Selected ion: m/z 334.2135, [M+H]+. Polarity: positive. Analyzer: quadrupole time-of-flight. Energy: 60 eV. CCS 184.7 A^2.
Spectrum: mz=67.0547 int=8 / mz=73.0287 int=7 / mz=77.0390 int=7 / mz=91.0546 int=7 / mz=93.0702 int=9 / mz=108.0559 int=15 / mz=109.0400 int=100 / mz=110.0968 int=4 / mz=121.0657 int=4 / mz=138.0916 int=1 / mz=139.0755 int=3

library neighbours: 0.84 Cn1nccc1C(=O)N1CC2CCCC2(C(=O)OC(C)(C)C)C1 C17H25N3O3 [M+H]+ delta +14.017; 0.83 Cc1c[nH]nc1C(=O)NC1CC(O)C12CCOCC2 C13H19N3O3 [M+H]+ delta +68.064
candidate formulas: C18H27N3O3 (+2.9 ppm), C15H31N3O3S (-7.2 ppm), C18H30ClF2N (+8.2 ppm); 18 CHNOPSFCl formulas within 10 ppm
formula: C18H27N3O3
fragments: 109.0400 C5H5N2O+, 108.0559 C5H6N3+, 93.0702 C7H9+, 73.0287 C3H5O2+, 67.0547 C5H7+
groups: carboxylic acid, amide, pyrazole
smiles: CCC(CC)n1nc(C)cc1C(=O)NC1CC2CCC1(C(=O)O)C2
